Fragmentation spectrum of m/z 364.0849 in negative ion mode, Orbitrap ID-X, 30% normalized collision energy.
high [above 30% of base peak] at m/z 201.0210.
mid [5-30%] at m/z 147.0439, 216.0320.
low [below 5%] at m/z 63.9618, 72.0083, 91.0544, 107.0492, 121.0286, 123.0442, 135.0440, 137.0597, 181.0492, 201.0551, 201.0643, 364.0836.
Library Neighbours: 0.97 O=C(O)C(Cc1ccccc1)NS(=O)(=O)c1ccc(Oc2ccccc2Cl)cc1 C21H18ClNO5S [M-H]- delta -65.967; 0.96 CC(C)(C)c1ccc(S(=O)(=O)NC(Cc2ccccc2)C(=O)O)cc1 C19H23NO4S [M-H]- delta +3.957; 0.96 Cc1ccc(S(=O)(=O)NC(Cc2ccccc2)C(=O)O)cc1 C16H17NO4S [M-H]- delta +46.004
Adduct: [M-H]-
Candidate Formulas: C12H17ClF5N3O2 (-2.1 ppm), C17H19NO6S (-3.1 ppm), C9H21ClFN5O5S (-3.9 ppm); 57 CHNOPSFCl formulas within 5 ppm
Formula: C17H19NO6S
Precursor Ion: C17H18NO6S-
Rdbe: 9
Smiles: c1(OC)ccc(OC)c(S(=O)(=O)NC(Cc2ccccc2)C(=O)O)c1
